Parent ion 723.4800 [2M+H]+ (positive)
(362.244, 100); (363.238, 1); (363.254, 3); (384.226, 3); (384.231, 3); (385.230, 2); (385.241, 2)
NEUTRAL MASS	361.2365
FORMULA	C20H31N3O3
INSTRUMENT	Bruker timsTOF Pro 2
COLLISION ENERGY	20 eV
CCS	283.2
